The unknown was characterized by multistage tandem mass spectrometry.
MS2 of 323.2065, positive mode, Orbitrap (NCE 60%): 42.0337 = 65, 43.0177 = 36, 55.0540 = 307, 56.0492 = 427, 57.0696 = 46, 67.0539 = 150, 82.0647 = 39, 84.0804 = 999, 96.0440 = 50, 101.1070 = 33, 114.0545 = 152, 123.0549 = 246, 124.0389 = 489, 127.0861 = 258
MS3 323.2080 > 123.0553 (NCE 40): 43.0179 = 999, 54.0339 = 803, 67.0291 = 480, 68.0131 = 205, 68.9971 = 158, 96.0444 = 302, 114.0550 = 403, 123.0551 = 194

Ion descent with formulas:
C16H27N4O3+ -(C10H20N2O2)-> C6H7N2O+
- Note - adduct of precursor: [M+H]+
- Empirical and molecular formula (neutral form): C16H26N4O3
- 2D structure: Cc1cc(CC(=O)NC2CCN(C(=O)NC(C)(C)C)CC2)no1
